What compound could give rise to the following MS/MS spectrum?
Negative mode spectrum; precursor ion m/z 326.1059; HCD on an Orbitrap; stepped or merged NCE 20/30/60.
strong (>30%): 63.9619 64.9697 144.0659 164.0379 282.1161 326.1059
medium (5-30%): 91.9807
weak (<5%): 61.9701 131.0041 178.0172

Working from [M-H]-: M = 326.1059 + 1.0073 = 327.1132 Da.
How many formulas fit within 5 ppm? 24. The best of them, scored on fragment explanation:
C10H22ClN5O3S 0.0 ppm, 87%
C9H22N5O4PS +0.5 ppm, 88%
C13H23F2NO2S2 -2.0 ppm, 68%
C15H21NO5S -2.7 ppm, 100%
C13H20F3NO3S +4.8 ppm, 87%
With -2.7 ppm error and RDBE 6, C15H21NO5S fits the fragments better than the alternatives.
Taking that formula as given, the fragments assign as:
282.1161 C14H20NO3S-, loss of carbon dioxide (CO2)
164.0379 C5H10NO3S-, loss of C10H10O2
144.0659 C6H10NO3-, loss of C9H10O2S
131.0041 C4H5NO2S-, loss of C11H15O3
91.9807 CH2NO2S-, loss of C14H18O3
64.9697 HO2S-, loss of C15H19NO3
63.9619 O2S-, loss of C15H20NO3
Correct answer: COC1(C(=O)O)CCN(S(=O)(=O)Cc2c(C)cccc2C)C1 with formula C15H21NO5S
